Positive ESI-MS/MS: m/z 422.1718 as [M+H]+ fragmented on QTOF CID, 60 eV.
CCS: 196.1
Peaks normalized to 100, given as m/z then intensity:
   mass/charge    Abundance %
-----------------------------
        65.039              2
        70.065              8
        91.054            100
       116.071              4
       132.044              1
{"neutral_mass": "421.1638", "formula": "C23H23N3O5", "fragments": "116.071 C5H10NO2+; 91.054 C7H7+; 70.065 C4H8N+", "smiles": "O=C(O)C1CCCN1C(=O)CNC(=O)C1c2ccccc2C(=O)N1Cc1ccccc1"}
